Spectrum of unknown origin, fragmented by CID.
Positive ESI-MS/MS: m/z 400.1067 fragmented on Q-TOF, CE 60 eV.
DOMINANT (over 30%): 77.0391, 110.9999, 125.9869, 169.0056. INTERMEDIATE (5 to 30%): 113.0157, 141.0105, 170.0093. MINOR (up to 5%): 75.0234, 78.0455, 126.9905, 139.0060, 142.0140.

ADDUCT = [M+H]+
FORMULA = C20H18ClN3O4
SMILES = COc1ccc(C(=O)N2CCOCC2c2nc(-c3ccccc3)no2)cc1Cl
NAME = 4-(3-chloro-4-methoxybenzoyl)-3-(3-phenyl-1,2,4-oxadiazol-5-yl)morpholine
